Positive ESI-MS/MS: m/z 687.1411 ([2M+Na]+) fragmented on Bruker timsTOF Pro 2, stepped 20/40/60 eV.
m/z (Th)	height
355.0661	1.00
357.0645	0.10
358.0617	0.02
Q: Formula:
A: C15H16N4OS2
